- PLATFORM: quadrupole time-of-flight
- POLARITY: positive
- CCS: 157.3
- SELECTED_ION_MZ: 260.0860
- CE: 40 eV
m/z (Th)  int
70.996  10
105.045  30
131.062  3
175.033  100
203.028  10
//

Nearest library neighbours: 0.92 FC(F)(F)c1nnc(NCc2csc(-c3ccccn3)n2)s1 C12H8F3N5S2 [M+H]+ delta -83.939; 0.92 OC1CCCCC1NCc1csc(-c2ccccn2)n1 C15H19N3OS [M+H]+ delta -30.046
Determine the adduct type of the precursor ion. [M+H]+
Possible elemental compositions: C13H13N3OS (+3.1 ppm), C11H18NO2PS (-3.3 ppm), C11H15FNO3P (+5.3 ppm), C9H13N3O6 (-6.6 ppm); 26 CHNOPSFCl formulas within 10 ppm
What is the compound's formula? C13H13N3OS
Resolved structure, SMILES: C=CCNC(=O)Cc1csc(-c2ccccn2)n1
